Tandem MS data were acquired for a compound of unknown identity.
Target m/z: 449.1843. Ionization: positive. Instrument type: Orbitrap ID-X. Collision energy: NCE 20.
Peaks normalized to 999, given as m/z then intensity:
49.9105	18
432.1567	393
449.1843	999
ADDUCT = [M+H]+
PRECURSOR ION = C24H26ClN6O+
FORMULA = C24H25ClN6O
GROUPS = methoxy; primary amine; aniline nitrogen; benzene ring; indole; piperidine; pyrimidine
SMILES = COc1cc(N2CCC(N)CC2)ccc1Nc1ncc(Cl)c(-c2c[nH]c3ccccc23)n1
